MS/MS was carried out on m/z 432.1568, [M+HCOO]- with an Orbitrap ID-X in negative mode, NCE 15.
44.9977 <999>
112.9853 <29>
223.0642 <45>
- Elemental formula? C23H21N3O3
- Major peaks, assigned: 223.0642 C14H9NO2-, 44.9977 CHO2-
- Fragment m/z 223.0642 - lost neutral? C10H13N2O3
- Can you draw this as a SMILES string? O=C1OC2(CCCN(C(=O)c3ccc(Cn4ccnc4)cc3)C2)c2ccccc21
